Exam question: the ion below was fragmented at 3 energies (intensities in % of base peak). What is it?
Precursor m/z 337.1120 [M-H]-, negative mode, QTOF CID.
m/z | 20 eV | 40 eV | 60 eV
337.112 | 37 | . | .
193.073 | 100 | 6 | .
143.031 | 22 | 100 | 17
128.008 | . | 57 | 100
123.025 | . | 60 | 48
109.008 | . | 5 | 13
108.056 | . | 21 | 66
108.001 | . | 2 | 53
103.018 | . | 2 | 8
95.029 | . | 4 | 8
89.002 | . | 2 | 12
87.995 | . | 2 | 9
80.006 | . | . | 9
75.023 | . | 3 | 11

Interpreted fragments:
193.073 C8H9N4O2-, 143.031 C7H5F2O-, 108.056 C5H6N3-
Which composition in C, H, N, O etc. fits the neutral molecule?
C15H16F2N4O3
What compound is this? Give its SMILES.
COc1ccc(F)c(C(=O)NCC2CCC(c3ncn[nH]3)O2)c1F
